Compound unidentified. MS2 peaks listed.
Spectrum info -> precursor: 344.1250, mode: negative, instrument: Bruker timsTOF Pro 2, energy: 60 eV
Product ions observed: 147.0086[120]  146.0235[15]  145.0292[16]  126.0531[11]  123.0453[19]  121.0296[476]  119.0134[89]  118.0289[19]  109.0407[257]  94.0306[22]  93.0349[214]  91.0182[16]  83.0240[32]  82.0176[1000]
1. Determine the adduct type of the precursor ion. [M-H]-
2. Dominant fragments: 147.0086 C8H3O3-; 121.0296 C7H5O2-; 109.0407 C5H5N2O-; 93.0349 C6H5O-; 82.0176 C3H2N2O-
3. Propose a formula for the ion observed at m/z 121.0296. C7H5O2-
4. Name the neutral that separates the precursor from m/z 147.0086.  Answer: C9H15N3O2
5. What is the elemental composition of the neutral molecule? C17H19N3O5
6. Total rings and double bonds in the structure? 10
7. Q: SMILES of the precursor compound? O=C(Cc1ccc2c(c1)OCCO2)NC1COCC1Oc1cn[nH]c1
8. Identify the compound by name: 2-(2,3-dihydro-1,4-benzodioxin-6-yl)-N-[(3S,4S)-4-(1H-pyrazol-4-yloxy)oxolan-3-yl]acetamide
